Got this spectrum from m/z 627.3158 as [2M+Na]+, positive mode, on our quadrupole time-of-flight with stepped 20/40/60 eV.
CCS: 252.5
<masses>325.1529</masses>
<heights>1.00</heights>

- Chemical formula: C17H22N2O3
- Assign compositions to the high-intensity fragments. 325.1529 C17H22N2NaO3+
